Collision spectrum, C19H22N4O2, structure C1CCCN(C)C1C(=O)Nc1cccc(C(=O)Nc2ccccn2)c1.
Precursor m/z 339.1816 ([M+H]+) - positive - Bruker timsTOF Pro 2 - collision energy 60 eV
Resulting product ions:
strong (>30%): 98.0969 [C6H12N+]
medium (5-30%): 70.0651 [C4H8N+] 92.0497 [C6H6N+] 96.0809 [C6H10N+] 120.0455 [C7H6NO+]
weak (<5%): 68.0498 [C4H6N+] 84.0817 [C5H10N+] 96.0459 [C5H6NO+]
